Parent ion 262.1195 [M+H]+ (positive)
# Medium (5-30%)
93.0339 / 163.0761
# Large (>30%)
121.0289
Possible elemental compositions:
C11H20NO4P (-3.0 ppm), C13H15N3O3 (+3.4 ppm), C10H19ClF3NO (+5.7 ppm); 15 CHNOPSFCl formulas within 10 ppm
Molecular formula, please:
C13H15N3O3
Fragment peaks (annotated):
163.0761 C10H11O2+; 121.0289 C7H5O2+; 93.0339 C6H5O+
What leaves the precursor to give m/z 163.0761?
C3H5N3O
Proposed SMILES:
CCCOc1ccc(C(=O)Nc2nonc2C)cc1
Which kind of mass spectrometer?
Bruker timsTOF Pro 2
Energy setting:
40 eV
CCS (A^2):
161.2
